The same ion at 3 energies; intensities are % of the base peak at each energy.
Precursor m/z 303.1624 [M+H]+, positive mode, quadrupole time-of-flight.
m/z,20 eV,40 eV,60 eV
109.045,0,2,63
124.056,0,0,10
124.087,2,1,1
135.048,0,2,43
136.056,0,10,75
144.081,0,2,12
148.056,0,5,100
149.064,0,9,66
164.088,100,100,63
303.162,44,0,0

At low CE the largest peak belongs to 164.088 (C10H11FN+); by high CE, 148.056 (C9H7FN+) is largest.
formula: C16H19FN4O
smiles: Cc1cc(NC(=O)CN2CCCc3cc(F)ccc32)n(C)n1
